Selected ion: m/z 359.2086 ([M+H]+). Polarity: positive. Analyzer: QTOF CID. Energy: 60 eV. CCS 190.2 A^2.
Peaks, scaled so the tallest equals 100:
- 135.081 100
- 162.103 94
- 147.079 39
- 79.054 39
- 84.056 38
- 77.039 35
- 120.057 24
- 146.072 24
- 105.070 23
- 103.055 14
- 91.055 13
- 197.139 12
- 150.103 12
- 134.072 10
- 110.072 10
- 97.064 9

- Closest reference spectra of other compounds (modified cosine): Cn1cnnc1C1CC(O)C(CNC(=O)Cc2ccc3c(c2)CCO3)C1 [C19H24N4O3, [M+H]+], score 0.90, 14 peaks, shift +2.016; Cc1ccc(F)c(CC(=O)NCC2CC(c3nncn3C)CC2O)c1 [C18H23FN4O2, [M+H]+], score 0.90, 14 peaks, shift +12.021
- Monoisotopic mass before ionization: 358.2005
- Candidate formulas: C12H26N10OS (+0.4 ppm), C19H26N4O3 (+2.3 ppm), C12H23FN10O2 (+6.6 ppm); 44 CHNOPSFCl formulas within 10 ppm
- MolecularFormula: C19H26N4O3
- SMILES: COc1cc(CC(=O)NCC2CC(c3nncn3C)CC2O)ccc1C
